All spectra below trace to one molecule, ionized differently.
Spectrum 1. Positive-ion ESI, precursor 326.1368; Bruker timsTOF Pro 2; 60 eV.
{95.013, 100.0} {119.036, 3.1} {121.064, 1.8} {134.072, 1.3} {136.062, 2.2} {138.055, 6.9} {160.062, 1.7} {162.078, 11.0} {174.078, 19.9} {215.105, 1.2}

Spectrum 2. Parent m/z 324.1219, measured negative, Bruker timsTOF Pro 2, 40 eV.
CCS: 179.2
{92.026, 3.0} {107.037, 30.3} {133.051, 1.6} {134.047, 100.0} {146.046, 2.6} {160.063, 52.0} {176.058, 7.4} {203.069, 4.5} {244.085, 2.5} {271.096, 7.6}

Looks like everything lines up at 325.1295 from 326.1368 as [M+H]+, 325.1292 from 324.1219 as [M-H]- neutral.
{"formula": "C15H15N7O2", "fragments": "from the [M-H]- precursor, 271.096 C12H11N6O2-, 203.069 C8H7N6O-, 160.063 C7H6N5-, 134.047 C5H4N5-", "smiles": "c1nc(NCCNC(=O)c2ccco2)c2cnn(CCC#N)c2n1"}
